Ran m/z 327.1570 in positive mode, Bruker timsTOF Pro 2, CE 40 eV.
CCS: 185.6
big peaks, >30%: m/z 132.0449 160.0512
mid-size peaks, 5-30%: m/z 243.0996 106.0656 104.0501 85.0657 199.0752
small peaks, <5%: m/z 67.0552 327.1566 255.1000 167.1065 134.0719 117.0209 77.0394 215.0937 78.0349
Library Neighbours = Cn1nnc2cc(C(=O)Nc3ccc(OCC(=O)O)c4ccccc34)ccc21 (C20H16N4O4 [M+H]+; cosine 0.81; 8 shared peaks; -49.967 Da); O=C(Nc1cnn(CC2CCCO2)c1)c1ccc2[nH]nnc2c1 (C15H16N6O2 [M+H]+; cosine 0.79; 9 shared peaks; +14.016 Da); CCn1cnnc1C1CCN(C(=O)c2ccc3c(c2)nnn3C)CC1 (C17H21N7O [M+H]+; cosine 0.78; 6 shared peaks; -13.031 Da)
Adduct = [M+H]+
Candidate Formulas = C16H18N6O2 (+1.8 ppm), C13H22ClF3N4 (+3.7 ppm), C15H22N2O6 (+5.9 ppm), C10H23ClN6O4 (+8.6 ppm); 47 CHNOPSFCl formulas within 10 ppm
Formula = C16H18N6O2
Precursor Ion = C16H19N6O2+
Name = 1-methyl-N-{1-[(oxolan-2-yl)methyl]-1H-pyrazol-4-yl}-1H-1,2,3-benzotriazole-5-carboxamide
Smiles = Cn1nnc2cc(C(=O)Nc3cnn(CC4CCCO4)c3)ccc21
